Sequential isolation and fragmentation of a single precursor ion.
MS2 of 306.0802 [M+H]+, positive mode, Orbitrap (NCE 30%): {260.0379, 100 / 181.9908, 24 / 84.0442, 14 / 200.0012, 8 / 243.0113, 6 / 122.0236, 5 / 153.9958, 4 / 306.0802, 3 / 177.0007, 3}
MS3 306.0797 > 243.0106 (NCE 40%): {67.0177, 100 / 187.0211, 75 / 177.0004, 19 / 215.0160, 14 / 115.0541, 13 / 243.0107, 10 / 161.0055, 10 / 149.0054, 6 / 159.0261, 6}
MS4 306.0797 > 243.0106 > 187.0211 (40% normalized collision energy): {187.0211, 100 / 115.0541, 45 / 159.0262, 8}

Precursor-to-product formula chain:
C15H16NO4S+ -(C2H9NO)-> C13H7O3S+ -(C2O2)-> C11H7OS+
1. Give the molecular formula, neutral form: C15H15NO4S
2. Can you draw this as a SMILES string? CCOC(=O)c1c(C)[nH]c(=O)c(Sc2ccccc2)c1O
